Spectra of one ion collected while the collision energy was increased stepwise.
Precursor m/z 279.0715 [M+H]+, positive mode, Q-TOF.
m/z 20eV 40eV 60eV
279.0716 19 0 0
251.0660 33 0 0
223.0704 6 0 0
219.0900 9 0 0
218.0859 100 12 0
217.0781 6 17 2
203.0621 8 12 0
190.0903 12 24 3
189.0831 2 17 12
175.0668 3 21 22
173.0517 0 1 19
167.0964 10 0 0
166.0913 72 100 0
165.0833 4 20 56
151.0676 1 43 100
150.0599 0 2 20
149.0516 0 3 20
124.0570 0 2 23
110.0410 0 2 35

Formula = C12H11FN4OS
Smiles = CN1CCN(C(=O)c2csnn2)c2ccc(F)cc21
